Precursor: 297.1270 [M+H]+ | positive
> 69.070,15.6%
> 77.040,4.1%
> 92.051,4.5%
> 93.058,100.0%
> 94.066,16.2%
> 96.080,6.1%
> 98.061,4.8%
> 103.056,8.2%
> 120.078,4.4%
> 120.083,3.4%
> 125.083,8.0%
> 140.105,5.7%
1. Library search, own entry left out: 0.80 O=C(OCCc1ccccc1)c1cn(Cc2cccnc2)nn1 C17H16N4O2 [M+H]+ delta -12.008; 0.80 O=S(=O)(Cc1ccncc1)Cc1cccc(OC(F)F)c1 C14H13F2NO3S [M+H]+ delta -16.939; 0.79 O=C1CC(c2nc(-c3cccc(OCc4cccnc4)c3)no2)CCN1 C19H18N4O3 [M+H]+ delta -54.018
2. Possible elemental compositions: C12H14F2N6O (0.0 ppm), C14H20N2O3S (+0.9 ppm), C14H18ClFN4 (-2.3 ppm), C6H16F4N6O3 (-7.7 ppm); 35 CHNOPSFCl formulas within 10 ppm
3. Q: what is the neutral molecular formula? C14H20N2O3S
4. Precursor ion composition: C14H21N2O3S+
5. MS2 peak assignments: 125.083 C7H11NO+; 96.080 C6H10N+; 94.066 C6H8N+; 93.058 C6H7N+; 69.070 C5H9+
6. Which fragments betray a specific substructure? 77.040 = phenyl
7. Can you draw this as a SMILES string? C1CC1C(C)C(=O)NCCS(=O)(=O)Nc1ccccc1
8. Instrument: Bruker timsTOF Pro 2
9. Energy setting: 60 eV
10. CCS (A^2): 167.9
